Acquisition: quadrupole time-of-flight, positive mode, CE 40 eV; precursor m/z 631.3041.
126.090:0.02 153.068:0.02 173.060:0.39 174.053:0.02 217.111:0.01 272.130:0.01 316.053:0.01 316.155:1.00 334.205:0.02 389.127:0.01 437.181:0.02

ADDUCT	[2M+H]+
FORMULA	C18H21NO4
FRAGMENTS	316.155 C18H22NO4+, 173.060 C11H9O2+
SMILES	Cc1c(C(=O)N2CCOC3COCCC32)oc2c(C)cccc12
